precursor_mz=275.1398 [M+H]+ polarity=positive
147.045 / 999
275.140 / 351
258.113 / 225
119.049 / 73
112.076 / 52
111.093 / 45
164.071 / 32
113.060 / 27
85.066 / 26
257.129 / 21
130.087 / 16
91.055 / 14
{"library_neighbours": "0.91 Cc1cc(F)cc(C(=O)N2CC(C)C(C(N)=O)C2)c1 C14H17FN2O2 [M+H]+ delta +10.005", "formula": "C15H18N2O3", "smiles": "CC1NC(=O)CCC1NC(=O)c1ccc2c(c1)COC2", "instrument": "Bruker timsTOF Pro 2", "collision_energy": "20 eV", "ccs": "171.2"}
